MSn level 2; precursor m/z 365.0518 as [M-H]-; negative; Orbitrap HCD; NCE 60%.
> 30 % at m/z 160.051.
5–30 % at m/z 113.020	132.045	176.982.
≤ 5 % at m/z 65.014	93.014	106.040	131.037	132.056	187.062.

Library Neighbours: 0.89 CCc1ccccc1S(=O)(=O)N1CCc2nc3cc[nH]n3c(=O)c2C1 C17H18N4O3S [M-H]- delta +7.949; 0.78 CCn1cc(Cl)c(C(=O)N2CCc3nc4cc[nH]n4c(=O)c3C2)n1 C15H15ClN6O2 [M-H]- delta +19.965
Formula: C15H12F2N4O3S
Fragments: 187.062 C9H7N4O-; 160.051 C8H6N3O-; 132.056 C7H6N3-; 113.020 C6H3F2-
Smiles: O=c1c2c(nc3cc[nH]n13)CCN(S(=O)(=O)c1cc(F)cc(F)c1)C2
Name: 7-[(3,5-difluorophenyl)sulfonyl]-5,6,7,8-tetrahydropyrazolo[1,5-a]pyrido[4,3-d]pyrimidin-9(1H)-one
